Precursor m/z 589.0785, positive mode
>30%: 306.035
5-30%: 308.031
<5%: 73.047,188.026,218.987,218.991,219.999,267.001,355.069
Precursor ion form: [2M+Na]+. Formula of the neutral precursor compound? C11H13N3O2S2. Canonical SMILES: COC(=O)C(C)Sc1nnc(-c2cccs2)n1C. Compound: methyl 2-{[4-methyl-5-(thiophen-2-yl)-4H-1,2,4-triazol-3-yl]sulfanyl}propanoate. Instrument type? Bruker timsTOF Pro 2. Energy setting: 40 eV. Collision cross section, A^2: 221.5.
